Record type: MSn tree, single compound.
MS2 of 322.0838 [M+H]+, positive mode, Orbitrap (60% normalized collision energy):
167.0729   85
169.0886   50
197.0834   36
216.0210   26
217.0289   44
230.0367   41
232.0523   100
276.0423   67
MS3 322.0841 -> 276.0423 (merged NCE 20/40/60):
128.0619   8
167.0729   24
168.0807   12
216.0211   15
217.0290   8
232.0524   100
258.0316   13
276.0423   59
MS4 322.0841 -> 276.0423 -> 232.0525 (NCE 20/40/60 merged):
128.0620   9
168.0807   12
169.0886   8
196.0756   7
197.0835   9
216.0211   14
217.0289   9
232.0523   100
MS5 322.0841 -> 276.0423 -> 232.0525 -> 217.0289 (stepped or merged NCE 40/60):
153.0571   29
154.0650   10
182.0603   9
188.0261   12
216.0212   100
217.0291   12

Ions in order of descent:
C16H17ClNO4+ -(C2H6O)-> C14H11ClNO3+ -(CO2)-> C13H11ClNO+ -(CH3)-> C12H8ClNO+
Q: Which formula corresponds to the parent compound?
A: C16H16ClNO4
Q: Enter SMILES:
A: CCOC(=O)c1cc(-c2cc(Cl)ccc2C(=O)O)n(C)c1C
Q: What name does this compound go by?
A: 4-Chloro-2-(4-(ethoxycarbonyl)-1,5-dimethyl-1H-pyrrol-2-yl)benzoic acid
